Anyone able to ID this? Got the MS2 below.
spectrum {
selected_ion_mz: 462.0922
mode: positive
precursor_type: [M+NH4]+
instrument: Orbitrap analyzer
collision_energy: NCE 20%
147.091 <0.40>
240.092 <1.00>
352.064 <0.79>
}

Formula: C18H21ClN2O5S2. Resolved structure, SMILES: CCS(=O)(=O)N1CCCc2cc(NS(=O)(=O)c3cc(Cl)ccc3OC)ccc21.
